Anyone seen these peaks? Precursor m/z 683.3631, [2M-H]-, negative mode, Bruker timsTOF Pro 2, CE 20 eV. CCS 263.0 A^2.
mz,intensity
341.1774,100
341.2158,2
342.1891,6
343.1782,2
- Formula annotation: C19H23FN4O
- Precursor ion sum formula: C38H45F2N8O2-
- how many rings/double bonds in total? 10
